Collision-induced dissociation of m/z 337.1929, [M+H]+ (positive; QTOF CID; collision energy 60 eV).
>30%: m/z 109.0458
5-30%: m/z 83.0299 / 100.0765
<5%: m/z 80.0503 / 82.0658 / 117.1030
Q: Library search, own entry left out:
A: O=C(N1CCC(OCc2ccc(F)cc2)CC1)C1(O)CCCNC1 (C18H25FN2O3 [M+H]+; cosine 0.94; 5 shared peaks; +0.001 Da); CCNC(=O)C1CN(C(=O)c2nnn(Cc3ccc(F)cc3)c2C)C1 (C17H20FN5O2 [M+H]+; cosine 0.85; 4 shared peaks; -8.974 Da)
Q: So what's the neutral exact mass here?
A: 336.1849
Q: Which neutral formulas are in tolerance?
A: C18H25FN2O3 (+2.1 ppm), C16H30FO4P (-2.8 ppm), C17H30ClFO3 (-3.4 ppm), C16H33O3PS (-9.5 ppm); 33 CHNOPSFCl formulas within 10 ppm
Q: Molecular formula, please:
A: C18H25FN2O3
Q: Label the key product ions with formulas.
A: 109.0458 C7H6F+, 100.0765 C5H10NO+
Q: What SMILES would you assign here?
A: O=C(C)NCC1CN(C(=O)C(C)CCc2ccccc2F)CCO1
